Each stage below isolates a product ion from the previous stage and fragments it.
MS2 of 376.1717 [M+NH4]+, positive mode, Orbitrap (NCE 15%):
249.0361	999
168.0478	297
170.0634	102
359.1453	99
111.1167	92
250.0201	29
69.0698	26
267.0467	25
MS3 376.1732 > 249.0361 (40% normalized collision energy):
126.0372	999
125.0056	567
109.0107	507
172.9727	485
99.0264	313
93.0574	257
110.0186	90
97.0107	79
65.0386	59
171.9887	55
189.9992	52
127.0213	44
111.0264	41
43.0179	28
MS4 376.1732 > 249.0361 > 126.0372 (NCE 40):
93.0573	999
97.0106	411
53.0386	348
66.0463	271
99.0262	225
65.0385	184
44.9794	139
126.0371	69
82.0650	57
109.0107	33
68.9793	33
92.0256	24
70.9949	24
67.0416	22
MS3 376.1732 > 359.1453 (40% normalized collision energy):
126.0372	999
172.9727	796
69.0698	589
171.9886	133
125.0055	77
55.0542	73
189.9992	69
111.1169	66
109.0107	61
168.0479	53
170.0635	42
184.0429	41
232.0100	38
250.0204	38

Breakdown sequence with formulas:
C16H30N3O3S2+ -(C8H17N)-> C8H13N2O3S2+ -(C2H5NO3S)-> C6H8NS+
C16H30N3O3S2+ -(H3N)-> C16H27N2O3S2+
{"formula": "C16H26N2O3S2", "smiles": "CC(=O)NCCc1ccc(S(=O)(=O)NC2CCCCCCC2)s1"}
